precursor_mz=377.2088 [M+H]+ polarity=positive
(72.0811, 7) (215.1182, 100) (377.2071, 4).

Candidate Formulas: C21H24N6O (+1.0 ppm), C21H32N2S2 (+2.2 ppm), C20H37ClS2 (-2.7 ppm), C13H25FN8O4 (+8.6 ppm); 61 CHNOPSFCl formulas within 10 ppm
Formula: C21H24N6O
Smiles: CN(C)CCn1cc(C(=O)NCCNc2ncccc2C#N)c2ccccc21
Name: N-{2-[(3-cyanopyridin-2-yl)amino]ethyl}-1-[2-(dimethylamino)ethyl]-1H-indole-3-carboxamide
Instrument: Bruker timsTOF Pro 2
Collision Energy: 20 eV
Ccs: 187.2
